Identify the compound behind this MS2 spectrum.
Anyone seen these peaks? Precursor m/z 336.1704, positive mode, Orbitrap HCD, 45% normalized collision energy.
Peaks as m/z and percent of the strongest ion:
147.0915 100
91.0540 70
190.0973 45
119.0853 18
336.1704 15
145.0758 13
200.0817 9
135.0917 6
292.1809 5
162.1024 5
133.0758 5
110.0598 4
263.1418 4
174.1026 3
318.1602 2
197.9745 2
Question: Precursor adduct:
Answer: [M+H]+
Question: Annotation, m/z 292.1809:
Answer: C19H22N3+
Question: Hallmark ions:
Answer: 91.0540 = benzyl/tropylium
Question: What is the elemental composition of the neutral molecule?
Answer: C20H21N3O2
Question: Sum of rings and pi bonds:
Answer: 12
Question: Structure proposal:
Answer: CCC(C(=O)Nc1c(C)nc2ccc(C)cn2c1=O)c1ccccc1
